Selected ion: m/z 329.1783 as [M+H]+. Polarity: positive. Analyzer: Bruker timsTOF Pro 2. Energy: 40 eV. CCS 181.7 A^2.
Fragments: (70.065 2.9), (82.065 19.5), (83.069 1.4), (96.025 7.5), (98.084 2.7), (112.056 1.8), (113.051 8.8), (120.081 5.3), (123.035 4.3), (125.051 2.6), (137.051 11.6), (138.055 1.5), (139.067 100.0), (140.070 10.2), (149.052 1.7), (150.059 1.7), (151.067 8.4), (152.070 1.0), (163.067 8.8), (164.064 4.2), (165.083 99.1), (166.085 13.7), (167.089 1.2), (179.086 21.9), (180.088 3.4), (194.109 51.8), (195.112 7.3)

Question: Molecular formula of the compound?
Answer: C18H21FN4O
Question: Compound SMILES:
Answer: CN(C(=O)CN1CCN(c2ccc(F)cn2)CC1)c1ccccc1
